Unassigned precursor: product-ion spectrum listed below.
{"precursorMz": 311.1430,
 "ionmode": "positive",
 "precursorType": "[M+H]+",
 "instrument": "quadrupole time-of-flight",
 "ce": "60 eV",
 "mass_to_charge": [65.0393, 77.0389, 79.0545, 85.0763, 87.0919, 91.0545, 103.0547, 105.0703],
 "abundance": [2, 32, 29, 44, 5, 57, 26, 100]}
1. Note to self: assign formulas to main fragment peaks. 105.0703 C8H9+; 91.0545 C7H7+; 85.0763 C4H9N2+; 79.0545 C6H7+; 77.0389 C6H5+
2. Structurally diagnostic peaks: 91.0545 = benzyl/tropylium, 77.0389 = phenyl
3. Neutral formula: C15H22N2O3S
4. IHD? 6
5. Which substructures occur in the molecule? amide, sulfonamide, benzene ring, piperazine
6. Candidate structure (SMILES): CCS(=O)(=O)N1CCN(C(=O)CCc2ccccc2)CC1
